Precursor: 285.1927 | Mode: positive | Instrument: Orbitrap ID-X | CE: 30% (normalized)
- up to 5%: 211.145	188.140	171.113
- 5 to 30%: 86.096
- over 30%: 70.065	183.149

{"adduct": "[M+H]+", "formula": "C13H24N4O3", "diagnostic_ions": "86.096 = leucine/isoleucine immonium; 70.065 = pyrrolinium (proline/pyrrolidine immonium)", "class": "Carboxylic acids and derivatives / Amino acids, peptides, and analogues", "smiles": "C1CCNC1C(=O)NC(CC(C)C)C(=O)NCC(N)=O", "name": "Melanostatin", "reported_from": "Streptomyces clavifer"}
